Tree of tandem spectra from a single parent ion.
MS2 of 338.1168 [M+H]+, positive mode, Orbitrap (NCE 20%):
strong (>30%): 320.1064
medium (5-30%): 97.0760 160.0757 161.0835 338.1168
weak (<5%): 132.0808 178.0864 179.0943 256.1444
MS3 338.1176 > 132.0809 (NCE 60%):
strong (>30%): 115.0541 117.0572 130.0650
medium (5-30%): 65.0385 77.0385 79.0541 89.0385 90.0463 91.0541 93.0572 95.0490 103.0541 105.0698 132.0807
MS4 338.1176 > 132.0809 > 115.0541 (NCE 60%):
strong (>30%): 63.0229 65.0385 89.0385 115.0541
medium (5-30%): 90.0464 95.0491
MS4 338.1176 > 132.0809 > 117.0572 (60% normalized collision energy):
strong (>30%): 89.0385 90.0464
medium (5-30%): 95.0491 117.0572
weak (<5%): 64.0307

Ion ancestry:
C15H20N3O4S+ -(C6H10N2O4S)-> C9H10N+ -(H3N)-> C9H7+
C15H20N3O4S+ -(C6H10N2O4S)-> C9H10N+ -(CH3)-> C8H7N+
Question: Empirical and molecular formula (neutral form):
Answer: C15H19N3O4S
Question: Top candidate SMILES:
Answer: Cc1cnn(C)c1S(=O)(=O)Nc1ccc(CCCC(=O)O)cc1
